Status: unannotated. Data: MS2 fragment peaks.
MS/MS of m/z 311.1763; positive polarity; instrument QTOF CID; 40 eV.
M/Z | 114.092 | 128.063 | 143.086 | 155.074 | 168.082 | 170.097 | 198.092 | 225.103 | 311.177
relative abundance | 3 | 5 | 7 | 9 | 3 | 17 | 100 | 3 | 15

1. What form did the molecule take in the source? [M+H]+
2. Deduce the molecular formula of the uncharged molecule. C19H22N2O2
3. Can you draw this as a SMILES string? Cc1ccc(-c2cncc(C(=O)N3CCC(C)(O)CC3)c2)cc1
